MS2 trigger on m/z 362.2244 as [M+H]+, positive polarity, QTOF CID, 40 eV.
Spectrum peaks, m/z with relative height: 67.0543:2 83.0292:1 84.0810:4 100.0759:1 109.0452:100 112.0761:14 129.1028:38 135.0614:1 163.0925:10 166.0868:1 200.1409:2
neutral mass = 361.2166
precursor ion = C20H29FN3O2+
fragments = 129.1028 C6H13N2O+, 112.0761 C6H10NO+, 109.0452 C7H6F+
diagnostic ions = 109.0452 = fluorobenzyl, 84.0810 = tetrahydropyridinium (piperidine type)
formula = C20H28FN3O2
rdbe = 8
groups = amide, secondary amine, benzene ring, piperidine, aryl fluoride
smiles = CC(NC(c1ccc(F)cc1)C1CCC1)C(=O)N1CCCC(C(N)=O)C1
name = 1-(2-{[cyclobutyl(4-fluorophenyl)methyl]amino}propanoyl)piperidine-3-carboxamide
